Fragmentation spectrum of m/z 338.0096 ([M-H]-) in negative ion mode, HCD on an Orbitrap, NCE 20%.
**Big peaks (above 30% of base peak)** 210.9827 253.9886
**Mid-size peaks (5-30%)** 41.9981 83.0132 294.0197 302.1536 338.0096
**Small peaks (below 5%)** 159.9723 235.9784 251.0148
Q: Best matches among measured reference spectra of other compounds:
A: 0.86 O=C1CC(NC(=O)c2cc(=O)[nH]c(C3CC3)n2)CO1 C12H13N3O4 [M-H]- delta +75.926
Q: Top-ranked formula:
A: C14H11Cl2N3O3
Q: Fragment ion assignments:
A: 294.0197 C13H10Cl2N3O-; 253.9886 C10H6Cl2N3O-; 235.9784 C10H4Cl2N3-; 210.9827 C9H5Cl2N2-; 83.0132 C4H3O2-; 41.9981 CNO-
Q: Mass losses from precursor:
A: CO2 (carbon dioxide) to 294.0197
Q: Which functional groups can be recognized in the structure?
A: lactone; amide; benzene ring; imidazole; aryl chloride
Q: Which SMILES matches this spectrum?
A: O=C1CC(NC(=O)c2cn(-c3ccc(Cl)c(Cl)c3)cn2)CO1
